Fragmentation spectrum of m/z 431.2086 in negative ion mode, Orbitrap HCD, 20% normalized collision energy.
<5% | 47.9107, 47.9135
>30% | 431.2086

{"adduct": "[M-H]-", "formula": "C25H28N4O3"}
